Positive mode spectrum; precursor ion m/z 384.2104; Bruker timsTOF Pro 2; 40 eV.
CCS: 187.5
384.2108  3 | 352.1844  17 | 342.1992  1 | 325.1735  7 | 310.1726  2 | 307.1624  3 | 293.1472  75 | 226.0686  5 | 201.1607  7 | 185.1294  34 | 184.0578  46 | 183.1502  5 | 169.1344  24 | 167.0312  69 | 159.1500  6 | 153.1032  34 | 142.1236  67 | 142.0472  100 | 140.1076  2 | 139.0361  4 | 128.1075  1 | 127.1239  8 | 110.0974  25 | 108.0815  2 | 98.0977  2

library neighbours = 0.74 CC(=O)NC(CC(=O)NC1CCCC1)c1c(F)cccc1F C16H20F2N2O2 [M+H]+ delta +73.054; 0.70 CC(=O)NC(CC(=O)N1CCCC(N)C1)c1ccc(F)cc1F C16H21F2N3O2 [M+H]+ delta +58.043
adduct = [M+H]+
formula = C19H27F2N3O3
fragments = 293.1472 C16H19F2N2O+, 184.0578 C9H8F2NO+, 167.0312 C9H5F2O+, 142.1236 C8H16NO+, 142.0472 C7H6F2N+
smiles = c1(F)cccc(F)c1C(CC(=O)NCC1(COC)CCNCC1)NC(C)=O
